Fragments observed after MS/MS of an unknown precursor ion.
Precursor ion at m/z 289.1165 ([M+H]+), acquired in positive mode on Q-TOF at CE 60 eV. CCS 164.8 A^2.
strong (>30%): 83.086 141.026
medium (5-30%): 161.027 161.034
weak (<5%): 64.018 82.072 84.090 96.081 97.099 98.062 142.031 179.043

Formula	C13H15F3N2O2
Smiles	O=C(Nc1cc(C(F)(F)F)c[nH]c1=O)C1CCCCC1
